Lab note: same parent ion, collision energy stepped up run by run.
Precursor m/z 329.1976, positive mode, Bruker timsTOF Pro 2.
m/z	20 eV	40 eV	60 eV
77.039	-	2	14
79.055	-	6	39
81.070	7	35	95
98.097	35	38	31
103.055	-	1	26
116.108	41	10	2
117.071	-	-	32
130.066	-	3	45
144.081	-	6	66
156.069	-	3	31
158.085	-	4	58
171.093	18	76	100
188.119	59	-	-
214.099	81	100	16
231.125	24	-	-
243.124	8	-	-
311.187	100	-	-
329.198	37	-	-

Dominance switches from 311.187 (C18H23N4O+) to 171.093 (C11H11N2+) across the collision energy range.
{"adduct": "[M+H]+", "fragments": "311.187 C18H23N4O+; 231.125 C12H15N4O+; 214.099 C12H12N3O+; 188.119 C11H14N3+; 171.093 C11H11N2+; 158.085 C10H10N2+; 156.069 C10H8N2+; 130.066 C9H8N+", "formula": "C18H24N4O2", "name": "3-[(2-hydroxycyclopentyl)methyl]-1-{2-[4-(1H-pyrazol-1-yl)phenyl]ethyl}urea", "smiles": "O=C(NCCc1ccc(-n2cccn2)cc1)NCC1CCCC1O"}
